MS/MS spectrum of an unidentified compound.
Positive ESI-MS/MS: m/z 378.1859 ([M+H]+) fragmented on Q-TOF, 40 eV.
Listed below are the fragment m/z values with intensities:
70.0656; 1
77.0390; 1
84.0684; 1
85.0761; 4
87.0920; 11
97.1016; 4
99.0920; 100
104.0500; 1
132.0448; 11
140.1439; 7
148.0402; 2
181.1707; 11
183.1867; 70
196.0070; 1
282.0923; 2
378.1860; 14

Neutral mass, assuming [M+H]+: 378.1859 - 1.0073 = 377.1786 Da.
formula_candidates=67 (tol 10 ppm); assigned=C19H27N3O3S; error=+3.5 ppm; rdbe=8
Key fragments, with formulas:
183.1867 C11H23N2+, loss of C8H5NO3S
181.1707 C11H21N2+, loss of C8H7NO3S
132.0448 C8H6NO+, loss of C11H22N2O2S
99.0920 C5H11N2+, loss of C14H17NO3S
87.0920 C4H11N2+, loss of C15H17NO3S
Annotation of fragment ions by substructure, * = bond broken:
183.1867 *N1CCN(CC2CCCCC2)CC1
181.1707 *N1CCN(CC2CCCCC2)CC1
132.0448 *Cc1noc2ccccc12
99.0920 *CN1CCN(*)CC1
Taken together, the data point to C1CCCCC1CN1CCN(S(=O)(=O)Cc2noc3ccccc23)CC1 (C19H27N3O3S).
